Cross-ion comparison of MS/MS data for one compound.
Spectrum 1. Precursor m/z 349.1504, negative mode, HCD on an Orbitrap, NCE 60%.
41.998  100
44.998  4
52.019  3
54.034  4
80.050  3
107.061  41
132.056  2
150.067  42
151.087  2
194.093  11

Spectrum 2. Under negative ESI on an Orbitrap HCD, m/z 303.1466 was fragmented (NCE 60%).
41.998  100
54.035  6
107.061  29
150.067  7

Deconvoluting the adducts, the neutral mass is 304.1522 from 349.1504 as [M+HCOO]-, 304.1539 from 303.1466 as [M-H]-.
1. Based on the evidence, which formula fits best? C15H20N4O3
2. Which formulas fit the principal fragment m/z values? from the [M+HCOO]- precursor, 194.093 C9H12N3O2-; 150.067 C7H8N3O-; 107.061 C6H7N2-; 54.034 C3H4N-; 41.998 CNO-
3. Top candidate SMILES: Cc1noc(C)c1CNC(=O)c1n[nH]c2c1CC(C)OC2C
